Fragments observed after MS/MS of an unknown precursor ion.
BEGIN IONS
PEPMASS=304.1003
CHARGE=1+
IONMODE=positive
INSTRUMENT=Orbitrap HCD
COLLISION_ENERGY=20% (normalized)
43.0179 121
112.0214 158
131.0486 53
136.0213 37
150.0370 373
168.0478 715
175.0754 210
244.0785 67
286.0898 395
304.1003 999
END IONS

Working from [M+H]+: M = 304.1003 - 1.0073 = 303.0930 Da.
Within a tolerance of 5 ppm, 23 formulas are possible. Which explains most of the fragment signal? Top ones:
C7H19FN5O3PS 0.0 ppm, 98%
C16H17NO3S +0.4 ppm, 100%
C9H17N7OS2 -1.9 ppm, 97%
C11H18ClN5OS +3.2 ppm, 81%
C13H18FNO4S -3.4 ppm, 97%
Fragments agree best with C16H17NO3S, which has 9 rings plus double bonds and a +0.4 ppm error.
Going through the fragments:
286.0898 C16H16NO2S+, loss of water (H2O)
175.0754 C11H11O2+, loss of C5H7NOS
168.0478 C8H10NOS+, loss of C8H8O2
150.0370 C8H8NS+, loss of C8H10O3
112.0214 C5H6NS+, loss of C11H12O3
For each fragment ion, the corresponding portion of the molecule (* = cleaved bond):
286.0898 *C(COc1ccc(C(C)=O)cc1)CSc1ccccn1
175.0754 *CC(*)COc1ccc(C(C)=O)cc1
168.0478 *CC(O)CSc1ccccn1
150.0370 *CC(*)CSc1ccccn1
Formula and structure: C16H17NO3S; CC(=O)c1ccc(OCC(O)CSc2ccccn2)cc1
